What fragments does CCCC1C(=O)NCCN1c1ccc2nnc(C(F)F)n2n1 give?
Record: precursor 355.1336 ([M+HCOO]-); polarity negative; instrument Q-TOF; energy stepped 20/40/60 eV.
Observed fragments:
moz 149.0269 intensity 23 assignment C6H2FN4-, moz 169.0338 intensity 27 assignment C6H3F2N4-, moz 198.1043 intensity 8, moz 266.1226 intensity 19 assignment C12H14F2N5-, moz 309.1279 intensity 100 assignment C13H15F2N6O-
CCS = 181.1
